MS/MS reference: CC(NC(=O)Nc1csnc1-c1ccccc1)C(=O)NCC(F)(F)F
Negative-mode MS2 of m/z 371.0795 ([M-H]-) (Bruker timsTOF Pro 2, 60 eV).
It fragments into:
[68.9964, 100] [CF3-]
[149.0532, 81] [C5H7F2N2O-]
[169.0594, 74] [C5H8F3N2O-]
[109.0411, 28] [C5H5N2O-]
[97.0408, 18] [C4H5N2O-]
[129.0469, 13] [C5H6FN2O-]
[70.9839, 12]
[175.0335, 11] [C9H7N2S-]
[86.0053, 9] [C3HFNO-]
[81.0455, 9] [C4H5N2-]
[71.9922, 8]
[99.0563, 7] [C4H7N2O-]
[122.0423, 5] [C4H6F2NO-]
[112.0193, 5]
[82.0306, 4]
[103.9949, 2] [C3F2NO-]
[102.0361, 2]
CCS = 179.2
